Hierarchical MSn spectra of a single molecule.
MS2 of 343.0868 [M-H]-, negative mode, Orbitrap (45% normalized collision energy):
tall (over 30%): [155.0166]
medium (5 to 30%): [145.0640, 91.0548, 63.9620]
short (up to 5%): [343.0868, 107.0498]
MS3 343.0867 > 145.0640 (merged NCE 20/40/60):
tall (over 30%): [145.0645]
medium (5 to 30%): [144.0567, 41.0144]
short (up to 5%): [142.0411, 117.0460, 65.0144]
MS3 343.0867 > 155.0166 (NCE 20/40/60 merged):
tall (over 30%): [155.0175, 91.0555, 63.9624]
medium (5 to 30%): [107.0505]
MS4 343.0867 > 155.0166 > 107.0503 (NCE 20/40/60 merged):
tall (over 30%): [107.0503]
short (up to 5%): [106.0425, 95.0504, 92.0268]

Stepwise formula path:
C16H15N4O3S- -(C8H8NO3S)-> C8H7N3-
C16H15N4O3S- -(C9H8N4O)-> C7H7O2S- -(OS)-> C7H7O-
Formula: C16H16N4O3S
Smiles: Cc1ccc(S(=O)(=O)Nc2cccc(-n3cn[nH]c3=O)c2C)cc1
